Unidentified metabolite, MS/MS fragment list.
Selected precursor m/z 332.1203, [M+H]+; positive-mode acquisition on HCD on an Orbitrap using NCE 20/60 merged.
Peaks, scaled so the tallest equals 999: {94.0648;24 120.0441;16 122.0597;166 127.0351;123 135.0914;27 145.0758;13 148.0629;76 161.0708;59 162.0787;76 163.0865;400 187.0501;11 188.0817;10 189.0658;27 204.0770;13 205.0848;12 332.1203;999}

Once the [M+H]+ adduct is accounted for, M = 332.1203 - 1.0073 = 331.1130 Da.
Taking C17H15F2N3O2 from the 33 candidates at 5 ppm (-0.6 ppm error, RDBE 11).
Interpretation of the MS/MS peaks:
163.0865 C9H11N2O+, loss of C8H5F2NO
162.0787 C9H10N2O+, loss of C8H6F2NO
161.0708 C9H9N2O+, loss of C8H7F2NO
148.0629 C8H8N2O+, loss of C9H8F2NO
127.0351 C7H5F2+, loss of C10H11N3O2
Explained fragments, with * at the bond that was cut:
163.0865 *c1cc2c(=O)n(C)ccc2n1C
162.0787 *c1cc2c(=O)n(C)ccc2n1C
161.0708 *c1cc2c(=O)n(C)ccc2n1C
127.0351 *Cc1cc(F)cc(F)c1
Top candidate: N-[(3,5-DIFLUOROPHENYL)METHYL]-1,5-DIMETHYL-4-OXO-1H,4H,5H-PYRROLO[3,2-C]PYRIDINE-2-CARBOXAMIDE, C17H15F2N3O2, SMILES Fc1cc(F)cc(CNC(=O)c2cc3c(=O)n(C)ccc3n2C)c1
